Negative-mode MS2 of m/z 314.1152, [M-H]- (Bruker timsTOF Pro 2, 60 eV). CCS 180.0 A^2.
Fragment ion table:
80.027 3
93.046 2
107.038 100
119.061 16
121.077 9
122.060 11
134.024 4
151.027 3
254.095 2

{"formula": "C16H17N3O4", "smiles": "C1CCCn2ncc(C(=O)Nc3ccc(C(=O)O)c(OC)c3)c21"}
